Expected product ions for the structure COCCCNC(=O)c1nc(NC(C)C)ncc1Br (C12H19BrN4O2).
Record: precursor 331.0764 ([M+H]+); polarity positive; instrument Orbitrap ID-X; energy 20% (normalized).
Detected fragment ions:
[73.0646,4] C4H9O+
[213.9973,2] C7H9BrN3+
[228.9719,3] C6H6BrN4O+
[255.0237,4] C9H12BrN4+
[257.0031,9] C8H10BrN4O+
[260.0027,3] C8H11BrN3O2+
[271.0188,21] C9H12BrN4O+
[299.0501,100] C11H16BrN4O+
[331.0762,25] C12H20BrN4O2+
